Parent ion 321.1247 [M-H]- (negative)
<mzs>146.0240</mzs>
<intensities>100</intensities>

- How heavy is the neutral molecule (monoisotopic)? 322.1317
- Elemental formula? C19H18N2O3
- Formula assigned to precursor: C19H17N2O3-
- Structure, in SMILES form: CC(C)(C)c1ccc(C(=O)NN2C(=O)c3ccccc3C2=O)cc1
- Instrument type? Orbitrap ID-X
- Energy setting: NCE 60
